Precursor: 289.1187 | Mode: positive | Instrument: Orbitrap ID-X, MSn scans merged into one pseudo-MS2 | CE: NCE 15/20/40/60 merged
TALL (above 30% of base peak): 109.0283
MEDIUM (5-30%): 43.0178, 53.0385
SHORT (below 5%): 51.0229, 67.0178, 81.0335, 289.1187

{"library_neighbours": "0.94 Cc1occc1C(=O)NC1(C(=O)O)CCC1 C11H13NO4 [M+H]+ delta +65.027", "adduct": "[M+H-H2O]+", "formula": "C15H18N2O5", "precursor_ion": "C15H17N2O4+", "rdbe": "8", "groups": "carboxylic acid, amide, furan", "smiles": "Cc1occc1C(=O)NNC(=O)C1C2CCC(C2)C1C(=O)O", "name": "3-{[2-(2-methyl-3-furoyl)hydrazino]carbonyl}bicyclo[2.2.1]heptane-2-carboxylic acid"}
